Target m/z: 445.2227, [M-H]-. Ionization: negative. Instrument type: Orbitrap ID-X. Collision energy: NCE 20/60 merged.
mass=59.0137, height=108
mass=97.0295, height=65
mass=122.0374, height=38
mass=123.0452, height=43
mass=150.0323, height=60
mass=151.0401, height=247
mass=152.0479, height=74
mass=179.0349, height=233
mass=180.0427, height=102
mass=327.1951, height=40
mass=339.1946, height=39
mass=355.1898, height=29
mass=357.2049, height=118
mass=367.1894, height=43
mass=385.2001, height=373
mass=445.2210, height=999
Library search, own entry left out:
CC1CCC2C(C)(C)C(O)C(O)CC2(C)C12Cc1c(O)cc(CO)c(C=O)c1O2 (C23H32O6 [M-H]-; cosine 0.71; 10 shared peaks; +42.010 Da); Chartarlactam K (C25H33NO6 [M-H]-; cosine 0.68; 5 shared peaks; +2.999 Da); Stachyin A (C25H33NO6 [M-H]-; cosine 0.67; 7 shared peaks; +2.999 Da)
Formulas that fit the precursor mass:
C25H34O7 (-1.1 ppm), C15H36Cl2N8O3 (+2.8 ppm), C26H38O2S2 (-3.0 ppm); 71 CHNOPSFCl formulas within 5 ppm
MolecularFormula:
C25H34O7
Major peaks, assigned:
385.2001 C23H29O5-; 357.2049 C22H29O4-; 180.0427 C9H8O4-; 179.0349 C9H7O4-; 152.0479 C8H8O3-; 151.0401 C8H7O3-; 97.0295 C5H5O2-; 59.0137 C2H3O2-
Based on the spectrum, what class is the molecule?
Organoheterocyclic compounds > Benzofurans
Which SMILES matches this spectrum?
CC(=O)OC1C(O)CC2(C)C(CCC(C)C23Cc2c(O)cc(CO)c(C=O)c2O3)C1(C)C
